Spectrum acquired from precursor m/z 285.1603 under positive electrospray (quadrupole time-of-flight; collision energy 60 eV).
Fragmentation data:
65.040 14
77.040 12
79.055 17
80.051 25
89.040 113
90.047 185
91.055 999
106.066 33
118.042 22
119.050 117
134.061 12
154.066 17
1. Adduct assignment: [M+H]+
2. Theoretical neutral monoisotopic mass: 284.1525
3. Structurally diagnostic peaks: 91.055 = benzyl/tropylium
4. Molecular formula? C17H20N2O2
5. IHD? 9
6. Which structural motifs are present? amide; benzene ring; pyridine
7. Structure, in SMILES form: Cc1ccc(OCc2cccc(C(=O)NC(C)C)c2)cn1
